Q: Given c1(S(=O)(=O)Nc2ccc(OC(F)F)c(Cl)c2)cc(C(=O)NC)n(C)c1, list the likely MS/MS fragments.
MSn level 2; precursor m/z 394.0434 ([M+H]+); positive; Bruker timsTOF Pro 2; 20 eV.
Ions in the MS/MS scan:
strong (>30%): 313.005 354.032 374.037
weak (<5%): 201.034
CCS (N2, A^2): 178.2
